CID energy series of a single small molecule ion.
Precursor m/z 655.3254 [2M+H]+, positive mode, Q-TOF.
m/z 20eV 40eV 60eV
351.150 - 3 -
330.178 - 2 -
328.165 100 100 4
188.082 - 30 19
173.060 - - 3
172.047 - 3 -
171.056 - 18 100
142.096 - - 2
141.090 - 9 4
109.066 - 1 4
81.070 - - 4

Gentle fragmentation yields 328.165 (C18H22N3O3+) as the main ion, while stronger fragmentation makes 171.056 (C10H7N2O+) the main ion.
{"fragments": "328.165 C18H22N3O3+; 188.082 C10H10N3O+; 171.056 C10H7N2O+", "formula": "C18H21N3O3", "smiles": "c1(C(=O)NC2CCC(C(=O)OC)CC2)cn(-c2ccccc2)cn1", "name": "methyl (1r,4r)-4-(1-phenyl-1H-imidazole-4-amido)cyclohexane-1-carboxylate"}
